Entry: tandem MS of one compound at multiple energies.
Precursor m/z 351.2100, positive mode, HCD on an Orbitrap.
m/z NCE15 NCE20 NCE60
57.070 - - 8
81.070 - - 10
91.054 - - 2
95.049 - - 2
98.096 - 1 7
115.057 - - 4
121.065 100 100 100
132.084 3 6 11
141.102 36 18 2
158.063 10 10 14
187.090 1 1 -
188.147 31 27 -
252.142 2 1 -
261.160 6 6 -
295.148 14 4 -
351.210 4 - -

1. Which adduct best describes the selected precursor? [M+H]+
2. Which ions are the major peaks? 295.148 C15H23N2O2S+; 188.147 C10H22NS+; 158.063 C7H12NOS+; 141.102 C7H13N2O+; 132.084 C6H14NS+; 121.065 C8H9O+; 81.070 C6H9+
3. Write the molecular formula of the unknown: C19H30N2O2S
4. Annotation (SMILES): COc1ccc(CNC(=O)N2CCCCC2CSC(C)(C)C)cc1
